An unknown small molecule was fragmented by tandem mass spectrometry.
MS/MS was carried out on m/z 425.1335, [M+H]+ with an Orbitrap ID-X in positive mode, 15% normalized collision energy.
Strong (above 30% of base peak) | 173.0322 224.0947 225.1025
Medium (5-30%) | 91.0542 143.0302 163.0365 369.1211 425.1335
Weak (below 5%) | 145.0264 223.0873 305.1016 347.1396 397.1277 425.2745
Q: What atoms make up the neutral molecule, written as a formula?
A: C21H15F3N6O
Q: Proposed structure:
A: O=C(c1nnn(-c2ccc(C(F)(F)F)cc2)n1)N(Cc1ccccc1)c1ccccn1
